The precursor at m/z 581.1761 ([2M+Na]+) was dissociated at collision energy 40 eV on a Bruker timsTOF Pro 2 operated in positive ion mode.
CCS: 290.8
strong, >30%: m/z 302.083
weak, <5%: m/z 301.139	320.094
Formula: C14H17NO3S
